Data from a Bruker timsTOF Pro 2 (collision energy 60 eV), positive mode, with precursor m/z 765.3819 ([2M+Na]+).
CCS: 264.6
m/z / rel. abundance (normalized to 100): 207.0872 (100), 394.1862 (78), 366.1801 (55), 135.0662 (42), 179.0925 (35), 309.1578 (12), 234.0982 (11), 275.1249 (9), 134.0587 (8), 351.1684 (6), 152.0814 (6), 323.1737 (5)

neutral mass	371.1957
formula	C19H25N5O3
rdbe	10
groups	carboxylic acid; amide; benzene ring; piperidine
smiles	Cc1nnnn1C(Cc1ccccc1)C(=O)N1CCCC(CCC(=O)O)C1
